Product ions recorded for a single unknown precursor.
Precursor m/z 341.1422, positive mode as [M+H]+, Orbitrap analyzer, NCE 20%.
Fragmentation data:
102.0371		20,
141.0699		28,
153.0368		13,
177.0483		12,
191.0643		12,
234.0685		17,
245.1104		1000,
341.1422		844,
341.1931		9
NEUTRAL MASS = 340.1358
PRECURSOR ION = C18H21N4OS+
FRAGMENTS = 245.1104 C14H17N2S+
FORMULA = C18H20N4OS
GROUPS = benzene ring; piperidine; thiazole
SMILES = Cc1ccc2nc(N3CCC(COc4cnccn4)CC3)sc2c1
